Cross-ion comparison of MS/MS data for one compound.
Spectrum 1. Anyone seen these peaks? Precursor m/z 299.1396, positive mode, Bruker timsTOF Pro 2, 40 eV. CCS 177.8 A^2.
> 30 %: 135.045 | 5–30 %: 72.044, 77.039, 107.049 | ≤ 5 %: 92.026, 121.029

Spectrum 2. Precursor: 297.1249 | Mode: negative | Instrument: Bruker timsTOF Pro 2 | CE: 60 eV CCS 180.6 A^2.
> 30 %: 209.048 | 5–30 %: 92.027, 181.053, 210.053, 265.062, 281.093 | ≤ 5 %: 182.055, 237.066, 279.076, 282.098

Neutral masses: 298.1323 from 299.1396 as [M+H]+; 298.1322 from 297.1249 as [M-H]-.
Formula	C17H18N2O3
Fragments	from the [M+H]+ precursor, 135.045 C8H7O2+; 107.049 C7H7O+; 77.039 C6H5+; 72.044 C3H6NO+
Smiles	COc1ccc(C(=O)Nc2ccc(C(=O)N(C)C)cc2)cc1
